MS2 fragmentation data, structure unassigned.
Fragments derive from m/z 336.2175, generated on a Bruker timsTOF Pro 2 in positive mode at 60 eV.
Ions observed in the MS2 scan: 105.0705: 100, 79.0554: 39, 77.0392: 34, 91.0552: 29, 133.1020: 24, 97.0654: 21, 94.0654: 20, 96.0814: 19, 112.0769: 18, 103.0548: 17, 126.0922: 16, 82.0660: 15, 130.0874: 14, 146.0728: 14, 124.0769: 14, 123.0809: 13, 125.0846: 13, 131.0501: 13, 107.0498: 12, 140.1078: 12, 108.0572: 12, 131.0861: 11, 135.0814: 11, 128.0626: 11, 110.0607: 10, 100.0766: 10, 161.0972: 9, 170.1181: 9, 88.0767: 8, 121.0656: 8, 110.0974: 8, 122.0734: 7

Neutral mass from [M+H]+: 336.2175 - 1.0073 = 335.2102 Da.
17 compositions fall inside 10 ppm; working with C19H29NO4 (+1.7 ppm; RDBE 6).
Going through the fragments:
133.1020 C10H13+, loss of C9H17NO4
105.0705 C8H9+, loss of C11H21NO4
97.0654 C6H9O+, loss of C13H21NO3
94.0654 C6H8N+, loss of C13H22O4
91.0552 C7H7+, loss of C12H23NO4
79.0554 C6H7+, loss of C13H23NO4
77.0392 C6H5+, loss of C13H25NO4; phenyl
Fragment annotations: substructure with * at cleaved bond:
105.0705 *c1cc(C)cc(C)c1
97.0654 *CC1(*)CCOCC1
Result: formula C19H29NO4, SMILES Cc1cc(C)cc(OCC(O)CN2CCOC3(CCOCC3)C2)c1
